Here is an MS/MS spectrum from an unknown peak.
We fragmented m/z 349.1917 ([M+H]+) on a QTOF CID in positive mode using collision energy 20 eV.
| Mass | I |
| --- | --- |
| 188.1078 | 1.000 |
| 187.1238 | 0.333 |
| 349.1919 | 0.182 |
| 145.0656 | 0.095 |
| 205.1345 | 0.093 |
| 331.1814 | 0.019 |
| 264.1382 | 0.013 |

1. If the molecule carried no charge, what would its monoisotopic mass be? 348.1838
2. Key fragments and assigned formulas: 188.1078 C12H14NO+, 187.1238 C12H15N2+, 145.0656 C10H9O+
3. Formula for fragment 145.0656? C10H9O+
4. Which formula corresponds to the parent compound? C22H24N2O2
5. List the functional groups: amide; lactam; benzene ring
6. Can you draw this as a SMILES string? O=C(NC(CN1CCCC1=O)c1ccccc1)C1CC1c1ccccc1
